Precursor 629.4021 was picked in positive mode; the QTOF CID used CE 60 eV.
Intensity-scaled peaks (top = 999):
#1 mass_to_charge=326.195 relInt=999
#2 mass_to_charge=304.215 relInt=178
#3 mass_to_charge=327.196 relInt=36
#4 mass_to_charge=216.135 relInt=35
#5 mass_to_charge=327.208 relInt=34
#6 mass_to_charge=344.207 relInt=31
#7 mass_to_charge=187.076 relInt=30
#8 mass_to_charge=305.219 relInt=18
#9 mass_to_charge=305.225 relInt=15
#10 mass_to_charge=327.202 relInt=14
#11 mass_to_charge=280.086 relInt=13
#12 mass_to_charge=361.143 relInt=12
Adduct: [2M+Na]+
Formula: C16H25N5O
Smiles: n1cn(CC(=O)NC2CCC(C(C)(C)CC)CC2)nc1C#N
